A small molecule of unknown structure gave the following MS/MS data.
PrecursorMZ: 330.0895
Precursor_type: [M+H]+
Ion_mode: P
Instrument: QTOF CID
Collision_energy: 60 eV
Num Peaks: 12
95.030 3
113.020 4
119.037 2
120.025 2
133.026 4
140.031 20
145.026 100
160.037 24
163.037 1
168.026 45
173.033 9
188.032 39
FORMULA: C14H14F3N3OS
SMILES: C(C)c1nnsc1C(=O)N(CC)c1ccc(C(F)(F)F)cc1
